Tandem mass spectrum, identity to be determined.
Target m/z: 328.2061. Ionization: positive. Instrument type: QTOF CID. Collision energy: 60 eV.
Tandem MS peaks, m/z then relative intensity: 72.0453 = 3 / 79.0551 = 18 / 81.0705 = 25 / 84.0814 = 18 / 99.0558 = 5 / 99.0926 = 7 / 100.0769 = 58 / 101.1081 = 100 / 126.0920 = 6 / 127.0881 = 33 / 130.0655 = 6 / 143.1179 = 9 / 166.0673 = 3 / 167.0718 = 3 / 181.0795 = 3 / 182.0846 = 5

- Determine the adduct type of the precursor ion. [M+H]+
- Chemical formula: C16H29N3O2S
- Give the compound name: 4-acetyl-N-[3-(ethylsulfanyl)cyclohexyl]-1,4-diazepane-1-carboxamide
- What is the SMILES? CCSC1CCCC(NC(=O)N2CCCN(C(C)=O)CC2)C1
